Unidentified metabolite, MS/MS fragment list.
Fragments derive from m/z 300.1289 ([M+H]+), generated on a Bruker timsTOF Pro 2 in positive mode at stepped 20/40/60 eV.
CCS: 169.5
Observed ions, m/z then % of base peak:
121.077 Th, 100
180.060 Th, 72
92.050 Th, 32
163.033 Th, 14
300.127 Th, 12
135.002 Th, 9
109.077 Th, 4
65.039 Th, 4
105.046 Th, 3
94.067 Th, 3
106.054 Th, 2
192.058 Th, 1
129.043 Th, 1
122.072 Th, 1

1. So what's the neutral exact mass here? 299.1205
2. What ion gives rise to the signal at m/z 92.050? C6H6N+
3. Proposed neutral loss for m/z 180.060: C7H8N2
4. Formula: C15H17N5S
5. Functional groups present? aniline nitrogen, pyridine, thiophene, pyrimidine
6. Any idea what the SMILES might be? CCc1nc(NCc2ncccc2NC)c2ccsc2n1
7. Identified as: 2-[({2-ethylthieno[2,3-d]pyrimidin-4-yl}amino)methyl]-N-methylpyridin-3-amine
